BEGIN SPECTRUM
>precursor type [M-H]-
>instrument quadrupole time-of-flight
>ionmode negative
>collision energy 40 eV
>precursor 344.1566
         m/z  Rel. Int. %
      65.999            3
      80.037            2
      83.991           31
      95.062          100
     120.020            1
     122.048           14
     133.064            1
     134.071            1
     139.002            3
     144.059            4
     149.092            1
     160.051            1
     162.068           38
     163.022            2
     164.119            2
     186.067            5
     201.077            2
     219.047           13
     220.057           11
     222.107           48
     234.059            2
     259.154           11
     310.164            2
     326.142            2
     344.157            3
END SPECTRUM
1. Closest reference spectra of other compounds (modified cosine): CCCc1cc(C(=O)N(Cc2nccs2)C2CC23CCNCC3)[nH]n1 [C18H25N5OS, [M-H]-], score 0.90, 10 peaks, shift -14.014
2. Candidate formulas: C12H26F2N3O4P (+2.8 ppm), C18H29Cl2NO (+3.6 ppm), C17H23N5OS (+4.5 ppm), C17H26F2NO2P (-8.8 ppm); 46 CHNOPSFCl formulas within 10 ppm
3. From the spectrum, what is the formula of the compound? C17H23N5OS
4. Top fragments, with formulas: 222.107 C11H16N3S-; 219.047 C10H9N3OS-; 162.068 C8H8N3O-; 95.062 C5H7N2-; 83.991 C3H2NS-
5. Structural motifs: amide, secondary amine, piperidine, pyrazole, thiazole
6. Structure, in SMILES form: CCc1cc(C(=O)N(Cc2nccs2)C2CC23CCNCC3)n[nH]1
